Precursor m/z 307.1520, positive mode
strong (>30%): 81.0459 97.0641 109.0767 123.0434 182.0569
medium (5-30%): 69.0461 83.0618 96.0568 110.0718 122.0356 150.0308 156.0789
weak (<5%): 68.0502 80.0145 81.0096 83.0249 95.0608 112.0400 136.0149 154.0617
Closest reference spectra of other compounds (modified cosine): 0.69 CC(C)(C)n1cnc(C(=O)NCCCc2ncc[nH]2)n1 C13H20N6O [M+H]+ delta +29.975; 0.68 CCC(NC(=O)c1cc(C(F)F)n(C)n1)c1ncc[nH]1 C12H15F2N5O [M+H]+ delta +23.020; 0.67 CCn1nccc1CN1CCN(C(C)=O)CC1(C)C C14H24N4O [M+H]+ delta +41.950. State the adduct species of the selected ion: [M+H]+. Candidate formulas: C13H18N6O3 (+2.2 ppm), C12H22F4O4 (-2.3 ppm), C11H20F2N6S (+2.9 ppm), C18H20F2O2 (+5.2 ppm), C17H22O5 (-6.5 ppm); 30 CHNOPSFCl formulas within 10 ppm. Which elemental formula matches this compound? C13H18N6O3. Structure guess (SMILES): COC(=O)c1cc(NC(=O)NCCCn2cccn2)nn1C. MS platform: Bruker timsTOF Pro 2. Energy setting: 60 eV. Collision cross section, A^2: 173.2.
